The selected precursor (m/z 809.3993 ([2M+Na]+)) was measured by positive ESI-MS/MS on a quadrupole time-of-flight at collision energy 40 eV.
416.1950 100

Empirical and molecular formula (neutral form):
C23H27N3O3
Interpreted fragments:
416.1950 C23H27N3NaO3+
